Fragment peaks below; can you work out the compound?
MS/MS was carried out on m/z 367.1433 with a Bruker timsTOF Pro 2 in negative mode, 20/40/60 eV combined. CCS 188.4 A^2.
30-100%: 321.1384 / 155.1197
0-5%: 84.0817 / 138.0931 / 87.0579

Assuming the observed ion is [M+HCOO]-, M is 367.1433 - 44.9982 = 322.1451 Da.
Elemental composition C17H23ClN2O2 (+0.9 ppm, RDBE 7), picked from 38 formulas within 10 ppm.
Working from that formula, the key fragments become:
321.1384 C17H22ClN2O2-, loss of formic acid from the adduct (CH2O2)
155.1197 C8H15N2O-, loss of C10H9ClO3
Our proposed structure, CC(NC(=O)CCc1ccccc1Cl)C(=O)NC1CCCC1, matches the formula C17H23ClN2O2.
Because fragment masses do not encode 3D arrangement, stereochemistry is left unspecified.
